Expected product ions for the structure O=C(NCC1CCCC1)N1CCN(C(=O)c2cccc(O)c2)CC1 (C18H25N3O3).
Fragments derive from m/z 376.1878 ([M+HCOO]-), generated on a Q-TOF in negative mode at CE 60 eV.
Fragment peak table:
92.027 7
93.034 28 C6H5O-
121.029 2 C7H5O2-
136.040 11 C7H6NO2-
148.040 36 C8H6NO2-
150.056 7 C8H8NO2-
160.040 2 C9H6NO2-
162.056 17 C9H8NO2-
177.104 5 C10H13N2O-
203.082 18 C11H11N2O2-
205.098 100 C11H13N2O2-
CCS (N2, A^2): 191.9
